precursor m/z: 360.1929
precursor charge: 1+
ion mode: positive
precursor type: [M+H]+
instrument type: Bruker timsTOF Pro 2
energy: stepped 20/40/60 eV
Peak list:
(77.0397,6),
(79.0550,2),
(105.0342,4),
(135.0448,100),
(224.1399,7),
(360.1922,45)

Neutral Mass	359.1845
Precursor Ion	C19H26N3O4+
Diagnostic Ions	135.0448 = methylenedioxybenzyl or methoxybenzoyl, 77.0397 = phenyl
Formula	C19H25N3O4
Rdbe	9
Smiles	OC(COCc1ccc2c(c1)OCO2)CN1CCC(c2ccn[nH]2)CC1
